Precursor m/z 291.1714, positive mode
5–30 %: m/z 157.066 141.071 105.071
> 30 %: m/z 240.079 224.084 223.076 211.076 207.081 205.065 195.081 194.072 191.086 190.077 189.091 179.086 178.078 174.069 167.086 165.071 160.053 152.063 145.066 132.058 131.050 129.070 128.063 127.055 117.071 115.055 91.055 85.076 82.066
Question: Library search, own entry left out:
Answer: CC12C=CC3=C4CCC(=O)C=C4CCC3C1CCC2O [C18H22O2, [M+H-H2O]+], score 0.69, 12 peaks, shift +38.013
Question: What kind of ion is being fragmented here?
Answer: [M+H]+
Question: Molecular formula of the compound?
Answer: C16H22N2O3
Question: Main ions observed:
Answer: 145.066 C10H9O+; 131.050 C9H7O+; 129.070 C10H9+; 128.063 C10H8+; 115.055 C9H7+
Question: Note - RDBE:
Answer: 7
Question: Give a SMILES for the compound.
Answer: CC=Cc1ccc(OCC(=O)N2CCC(N)C2)c(OC)c1
Question: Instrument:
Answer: Bruker timsTOF Pro 2
Question: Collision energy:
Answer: 60 eV
Question: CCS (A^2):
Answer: 151.1
